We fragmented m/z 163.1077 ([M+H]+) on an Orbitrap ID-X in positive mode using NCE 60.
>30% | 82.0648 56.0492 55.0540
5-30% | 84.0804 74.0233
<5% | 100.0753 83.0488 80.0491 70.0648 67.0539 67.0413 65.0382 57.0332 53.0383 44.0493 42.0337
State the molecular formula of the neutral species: C6H14N2O3
Identity: 5-hydroxylysine
Proposed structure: NCC(O)CCC(N)C(=O)O
